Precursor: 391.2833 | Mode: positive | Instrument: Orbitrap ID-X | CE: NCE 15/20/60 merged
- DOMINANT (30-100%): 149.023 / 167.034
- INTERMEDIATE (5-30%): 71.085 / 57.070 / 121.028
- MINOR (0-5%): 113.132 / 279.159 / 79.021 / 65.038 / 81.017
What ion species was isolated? [M+H]+. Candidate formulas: C19H39ClN4O2 (-0.3 ppm), C24H38O4 (-2.5 ppm), C22H37F3O2 (+3.7 ppm), C17H38N6O2S (-4.3 ppm); 10 CHNOPSFCl formulas within 5 ppm. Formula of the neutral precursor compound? C24H38O4. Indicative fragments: 57.070 = butyl cation. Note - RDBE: 6. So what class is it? Benzene and substituted derivatives. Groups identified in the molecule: ester; benzene ring; long alkyl chain. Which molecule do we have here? Dioctyl phthalate. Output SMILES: CCCCCCCCOC(=O)c1ccccc1C(=O)OCCCCCCCC.
